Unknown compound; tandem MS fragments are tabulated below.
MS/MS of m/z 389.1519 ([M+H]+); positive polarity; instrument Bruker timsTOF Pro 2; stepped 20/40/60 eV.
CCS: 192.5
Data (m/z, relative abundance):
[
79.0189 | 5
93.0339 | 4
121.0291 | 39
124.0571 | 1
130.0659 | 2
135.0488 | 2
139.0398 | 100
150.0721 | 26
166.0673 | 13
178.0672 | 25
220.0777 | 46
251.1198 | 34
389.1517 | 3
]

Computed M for [M+H]+: 389.1519 - 1.0073 = 388.1446
Mass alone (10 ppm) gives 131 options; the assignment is C20H21FN2O5, error +3.0 ppm, RDBE 11.
Which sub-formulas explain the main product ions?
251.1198 C13H16FN2O2+, loss of C7H6O3
220.0777 C12H11FNO2+, loss of C8H11NO3
178.0672 C10H9FNO+, loss of C10H13NO4
166.0673 C9H9FNO+, loss of C11H13NO4
150.0721 C9H9FN+, loss of C11H13NO5
Matched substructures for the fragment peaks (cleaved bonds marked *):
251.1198 *N(C)C(=O)CCN1C(=O)CCc2cc(F)ccc21
220.0777 *C(=O)CCN1C(=O)CCc2cc(F)ccc21
178.0672 *CN1C(=O)CCc2cc(F)ccc21
166.0673 *N1C(=O)CCc2cc(F)ccc21
All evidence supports C20H21FN2O5 with the connectivity c1(C)oc(CN(C)C(=O)CCN2C(=O)CCc3cc(F)ccc32)cc1C(=O)O.
